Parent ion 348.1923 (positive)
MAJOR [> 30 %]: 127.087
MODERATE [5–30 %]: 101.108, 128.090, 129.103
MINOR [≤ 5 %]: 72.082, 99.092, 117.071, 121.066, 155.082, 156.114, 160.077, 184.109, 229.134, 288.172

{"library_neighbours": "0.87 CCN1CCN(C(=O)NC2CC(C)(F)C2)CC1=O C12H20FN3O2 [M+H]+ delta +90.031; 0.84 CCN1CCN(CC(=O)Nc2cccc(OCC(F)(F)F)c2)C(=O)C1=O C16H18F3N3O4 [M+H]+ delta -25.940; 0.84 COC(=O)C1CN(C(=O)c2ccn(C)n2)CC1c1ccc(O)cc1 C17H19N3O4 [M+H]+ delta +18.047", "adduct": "[M+H]+", "candidate_formulas": "C13H28F3N3O2S (-1.2 ppm), C18H25N3O4 (+1.5 ppm), C15H26FN3O5 (-1.8 ppm), C16H24F3N3O2 (+8.5 ppm); 35 CHNOPSFCl formulas within 10 ppm", "formula": "C18H25N3O4", "smiles": "COC(=O)C(C)(CNC(=O)N1CC(=O)N(C)C(C)C1)c1ccccc1", "instrument": "Bruker timsTOF Pro 2", "collision_energy": "40 eV", "ccs": "183.3"}
